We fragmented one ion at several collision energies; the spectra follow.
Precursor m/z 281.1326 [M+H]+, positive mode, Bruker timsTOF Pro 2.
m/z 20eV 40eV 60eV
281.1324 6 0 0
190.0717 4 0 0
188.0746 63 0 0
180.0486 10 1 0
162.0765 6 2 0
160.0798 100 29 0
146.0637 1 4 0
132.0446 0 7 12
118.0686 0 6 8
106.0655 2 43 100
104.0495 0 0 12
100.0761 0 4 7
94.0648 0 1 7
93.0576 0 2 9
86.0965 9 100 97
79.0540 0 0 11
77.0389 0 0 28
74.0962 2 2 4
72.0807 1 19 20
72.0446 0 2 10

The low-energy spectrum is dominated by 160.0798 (C7H14NOS+), the high-energy spectrum by 106.0655 (C7H8N+).
Formula: C14H20N2O2S
Smiles: CCN(CC)C(=O)CSCC(=O)Nc1ccccc1
